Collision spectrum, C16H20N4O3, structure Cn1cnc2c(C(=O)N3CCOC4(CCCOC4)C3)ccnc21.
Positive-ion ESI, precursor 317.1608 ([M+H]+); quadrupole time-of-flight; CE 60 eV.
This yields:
132.056:100[C7H6N3+] 105.045:12 160.053:10 91.030:10 159.067:6[C8H7N4+] 150.067:5 78.035:4[C5H4N+] 117.033:3 97.066:3[C6H9O+]
Collision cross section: 171.2
